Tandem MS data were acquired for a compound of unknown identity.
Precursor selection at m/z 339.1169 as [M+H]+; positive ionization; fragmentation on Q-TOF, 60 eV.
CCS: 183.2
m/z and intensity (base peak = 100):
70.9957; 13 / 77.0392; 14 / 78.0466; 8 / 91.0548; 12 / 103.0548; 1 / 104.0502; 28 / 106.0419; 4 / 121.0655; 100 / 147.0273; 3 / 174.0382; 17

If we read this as [M+H]+, the neutral should be 339.1169 - 1.0073 = 338.1096 Da.
80 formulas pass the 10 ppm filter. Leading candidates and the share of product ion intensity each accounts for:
C12H18N8S2 +0.1 ppm, 100%
C16H19FN2O3S -1.2 ppm, 100%
C13H17F3N2O5 +2.0 ppm, 100%
C19H18N2O2S +2.1 ppm, 100%
C14H19ClN6S +4.7 ppm, 100%
Product-ion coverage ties C19H18N2O2S with C12H18N8S2; formula assigned as C19H18N2O2S (+2.1 ppm, RDBE 12).
Assigned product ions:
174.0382 C10H8NS+, loss of C9H11NO2
121.0655 C8H9O+, loss of C11H10N2OS; methoxybenzyl
106.0419 C7H6O+, loss of C12H13N2OS
104.0502 C7H6N+, loss of C12H13NO2S
91.0548 C7H7+, loss of C12H12N2O2S; benzyl/tropylium
78.0466 C6H6+, loss of C13H13N2O2S
77.0392 C6H5+, loss of C13H14N2O2S; phenyl
Structural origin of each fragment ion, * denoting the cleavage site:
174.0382 *Cc1csc(-c2ccccc2)n1
121.0655 *Cc1ccc(OC)cc1
106.0419 *c1ccc(OC)cc1
91.0548 *Cc1ccc(*)cc1
ID: COc1ccc(CC(=O)NCc2csc(-c3ccccc3)n2)cc1  FORMULA: C19H18N2O2S
Chemical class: Benzenoids / Benzene and substituted derivatives
